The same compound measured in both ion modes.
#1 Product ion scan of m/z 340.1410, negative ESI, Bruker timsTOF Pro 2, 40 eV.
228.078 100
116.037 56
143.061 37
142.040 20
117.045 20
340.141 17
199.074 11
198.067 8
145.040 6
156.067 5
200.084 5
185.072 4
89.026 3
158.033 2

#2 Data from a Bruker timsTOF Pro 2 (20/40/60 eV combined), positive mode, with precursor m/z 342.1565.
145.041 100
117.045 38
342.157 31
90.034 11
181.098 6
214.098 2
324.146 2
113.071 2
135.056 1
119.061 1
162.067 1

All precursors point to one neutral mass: 341.1483 from 340.1410 as [M-H]-, 341.1492 from 342.1565 as [M+H]+.
Q: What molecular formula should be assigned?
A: C17H19N5O3
Q: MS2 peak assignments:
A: from the [M-H]- precursor, 228.078 C12H10N3O2-; 198.067 C11H8N3O-; 145.040 C8H5N2O-; 142.040 C8H4N3-; 117.045 C7H5N2-
Q: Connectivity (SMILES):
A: CCn1cc(OC2COCC2NC(=O)c2cccc3[nH]ncc23)cn1
Q: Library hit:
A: N-[(3S,4S)-4-[(1-ethyl-1H-pyrazol-4-yl)oxy]oxolan-3-yl]-1H-indazole-4-carboxamide
